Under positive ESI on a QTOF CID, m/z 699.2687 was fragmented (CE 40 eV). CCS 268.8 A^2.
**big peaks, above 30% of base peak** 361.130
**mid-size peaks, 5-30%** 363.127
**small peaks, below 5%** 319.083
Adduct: [2M+Na]+
Neutral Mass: 338.1397
Formula: C17H23ClN2O3
